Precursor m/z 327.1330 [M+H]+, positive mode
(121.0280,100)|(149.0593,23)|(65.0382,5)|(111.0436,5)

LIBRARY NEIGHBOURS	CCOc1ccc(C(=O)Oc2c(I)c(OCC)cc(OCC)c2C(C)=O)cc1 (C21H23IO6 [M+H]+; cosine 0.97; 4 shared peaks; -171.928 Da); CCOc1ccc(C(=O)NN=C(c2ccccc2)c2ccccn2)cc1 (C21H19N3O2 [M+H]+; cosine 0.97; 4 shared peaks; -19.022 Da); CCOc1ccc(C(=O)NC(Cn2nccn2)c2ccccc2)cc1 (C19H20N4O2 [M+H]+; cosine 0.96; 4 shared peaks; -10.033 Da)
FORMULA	C18H18N2O4
FRAGMENTS	149.0593 C9H9O2+, 121.0280 C7H5O2+, 65.0382 C5H5+
SMILES	CCOc1ccc(C(=O)NN2C(=O)C3C4C=CC(C4)C3C2=O)cc1
INSTRUMENT	Orbitrap ID-X
COLLISION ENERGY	NCE 60
